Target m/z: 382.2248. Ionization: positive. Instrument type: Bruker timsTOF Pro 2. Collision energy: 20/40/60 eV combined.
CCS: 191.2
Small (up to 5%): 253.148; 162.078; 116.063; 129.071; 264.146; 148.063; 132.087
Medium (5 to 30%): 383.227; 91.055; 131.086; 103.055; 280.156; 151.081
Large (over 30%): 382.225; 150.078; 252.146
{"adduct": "[M+H]+", "neutral_mass": "381.2165", "formula": "C21H27N5O2", "fragments": "252.146 C11H18N5O2+; 150.078 C6H8N5+; 91.055 C7H7+", "smiles": "CN(CC1(c2ccccc2)CC1)c1ncnc2c1ncn2CC(C)(CO)CO"}
